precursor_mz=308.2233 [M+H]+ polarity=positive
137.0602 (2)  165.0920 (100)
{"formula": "C18H29NO3", "groups": "methoxy; secondary amine; benzene ring", "smiles": "CCOc1cc(CNCC2CCOC2C(C)C)ccc1OC", "name": "[(3-ethoxy-4-methoxyphenyl)methyl]({[(2R,3R)-2-(propan-2-yl)oxolan-3-yl]methyl})amine", "instrument": "Bruker timsTOF Pro 2", "collision_energy": "20 eV", "ccs": "179.7"}
